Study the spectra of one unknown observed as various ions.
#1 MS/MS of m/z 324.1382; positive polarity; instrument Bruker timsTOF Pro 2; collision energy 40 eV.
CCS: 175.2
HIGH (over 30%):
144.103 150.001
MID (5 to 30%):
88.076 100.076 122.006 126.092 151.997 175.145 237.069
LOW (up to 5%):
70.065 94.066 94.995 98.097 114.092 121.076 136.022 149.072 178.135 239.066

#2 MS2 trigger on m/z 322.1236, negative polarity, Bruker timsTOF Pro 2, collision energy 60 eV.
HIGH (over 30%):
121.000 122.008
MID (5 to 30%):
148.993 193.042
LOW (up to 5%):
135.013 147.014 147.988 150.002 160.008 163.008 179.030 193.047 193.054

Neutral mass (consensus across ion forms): 323.1309 from 324.1382 as [M+H]+; 323.1309 from 322.1236 as [M-H]-
{"formula": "C15H21N3O3S", "fragments": "from the [M-H]- precursor, 150.002 C7H4NOS-; 148.993 C7H3NOS-; 122.008 C6H4NS-; 121.000 C6H3NS-", "smiles": "CN(CC(O)CN1CCOCC1)C(=O)c1cc2sccc2[nH]1"}
